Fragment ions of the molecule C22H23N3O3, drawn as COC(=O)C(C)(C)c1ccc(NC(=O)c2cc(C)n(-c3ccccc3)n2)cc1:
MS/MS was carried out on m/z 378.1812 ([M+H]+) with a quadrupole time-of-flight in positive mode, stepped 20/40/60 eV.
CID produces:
mass/charge | I
116.051 | 3
130.066 | 3
142.053 | 13
185.072 | 100
378.182 | 12
CCS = 195.7
